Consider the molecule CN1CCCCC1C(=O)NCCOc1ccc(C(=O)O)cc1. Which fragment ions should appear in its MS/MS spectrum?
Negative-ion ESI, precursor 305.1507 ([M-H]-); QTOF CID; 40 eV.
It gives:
[92.027,26] [C6H4O-],[93.035,100] [C6H5O-],[137.024,15] [C7H5O3-]
CCS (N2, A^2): 172.3
